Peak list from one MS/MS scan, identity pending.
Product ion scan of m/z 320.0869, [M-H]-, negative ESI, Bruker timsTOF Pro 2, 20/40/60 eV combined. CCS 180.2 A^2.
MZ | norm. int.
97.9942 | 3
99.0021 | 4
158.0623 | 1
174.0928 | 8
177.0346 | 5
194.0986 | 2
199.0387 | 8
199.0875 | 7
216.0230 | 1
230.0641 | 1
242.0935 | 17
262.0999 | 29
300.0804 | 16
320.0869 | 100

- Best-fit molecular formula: C15H16FN3O2S
- Proposed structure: c1(C(=O)Nc2nccs2)ccc(NC(=O)CC(C)C)c(F)c1
- What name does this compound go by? 3-fluoro-4-(3-methylbutanamido)-N-(1,3-thiazol-2-yl)benzamide
